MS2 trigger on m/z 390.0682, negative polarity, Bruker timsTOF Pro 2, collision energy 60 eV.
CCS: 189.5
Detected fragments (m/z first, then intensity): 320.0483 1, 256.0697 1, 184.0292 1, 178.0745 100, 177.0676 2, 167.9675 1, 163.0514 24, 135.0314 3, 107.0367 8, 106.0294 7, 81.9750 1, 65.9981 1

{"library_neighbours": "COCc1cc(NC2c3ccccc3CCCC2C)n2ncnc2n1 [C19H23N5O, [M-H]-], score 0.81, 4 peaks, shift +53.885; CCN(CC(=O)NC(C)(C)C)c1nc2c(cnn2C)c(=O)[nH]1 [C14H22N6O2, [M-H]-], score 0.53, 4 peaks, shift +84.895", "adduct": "[M-H]-", "formula": "C18H18ClN3O3S", "smiles": "COc1ccc(C(=O)N(C)C)cc1NCc1cnoc1-c1ccc(Cl)s1"}
